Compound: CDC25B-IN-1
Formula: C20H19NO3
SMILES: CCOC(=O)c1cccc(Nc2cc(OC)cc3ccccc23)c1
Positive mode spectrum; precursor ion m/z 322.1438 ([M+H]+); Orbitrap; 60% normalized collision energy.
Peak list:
mz,intensity,formula
115.0541,15,C9H7+
143.0490,17,C10H7O+
158.0725,100,C11H10O+
173.0838,10,C11H11NO+
205.0889,8,C15H11N+
217.0889,15,C16H11N+
218.0968,10,C16H12N+
233.0840,19,C16H11NO+
